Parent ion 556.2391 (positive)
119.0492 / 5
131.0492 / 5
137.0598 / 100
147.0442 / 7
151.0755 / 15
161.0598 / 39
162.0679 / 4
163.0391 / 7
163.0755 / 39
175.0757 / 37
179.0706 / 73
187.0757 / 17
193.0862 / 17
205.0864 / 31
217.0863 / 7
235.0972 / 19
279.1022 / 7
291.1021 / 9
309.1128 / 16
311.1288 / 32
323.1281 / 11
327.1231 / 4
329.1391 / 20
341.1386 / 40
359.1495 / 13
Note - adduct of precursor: [M+NH4]+. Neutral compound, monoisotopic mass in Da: 538.2050. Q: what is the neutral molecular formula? C26H34O12. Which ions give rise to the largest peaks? 341.1386 C20H21O5+; 179.0706 C10H11O3+; 163.0755 C10H11O2+; 161.0598 C10H9O2+; 137.0598 C8H9O2+. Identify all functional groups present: phenol; alcohol; methoxy; glycoside; benzene ring. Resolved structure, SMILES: COc1ccc(C(OC2OC(CO)C(O)C(O)C2O)C(CO)Oc2ccc(C=CCO)cc2OC)cc1O. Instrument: Orbitrap ID-X. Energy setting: NCE 20%.
